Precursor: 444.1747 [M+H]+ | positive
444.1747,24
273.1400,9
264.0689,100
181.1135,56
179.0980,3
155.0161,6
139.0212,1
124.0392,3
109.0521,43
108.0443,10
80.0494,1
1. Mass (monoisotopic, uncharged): 443.1679
2. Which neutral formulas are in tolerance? C23H26FN3O3S (-1.1 ppm), C11H26F4N7O5P (+1.1 ppm), C19H29ClF3NO5 (-2.7 ppm), C18H21F4N7O2 (-4.2 ppm), C12H29ClF3N7O3S (-4.3 ppm); 92 CHNOPSFCl formulas within 5 ppm
3. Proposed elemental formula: C23H26FN3O3S
4. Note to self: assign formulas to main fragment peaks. 273.1400 C16H18FN2O+; 264.0689 C13H14NO3S+; 181.1135 C10H14FN2+; 155.0161 C7H7O2S+; 109.0521 C6H7NO+; 108.0443 C6H6NO+
5. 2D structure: Cc1ccc(S(=O)(=O)NCC(c2ccco2)N2CCN(c3ccccc3F)CC2)cc1
6. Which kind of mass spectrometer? Orbitrap ID-X
7. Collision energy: NCE 20%
